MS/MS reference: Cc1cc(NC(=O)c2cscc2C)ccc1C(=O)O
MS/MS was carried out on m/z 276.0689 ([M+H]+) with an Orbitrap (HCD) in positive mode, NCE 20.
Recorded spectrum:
79.0210 3
99.0262 63 C5H7S+
125.0055 79 C6H5OS+
134.0600 13 C8H8NO+
178.0500 21 C9H8NO3+
232.0792 11 C13H14NOS+
276.0689 100 C14H14NO3S+
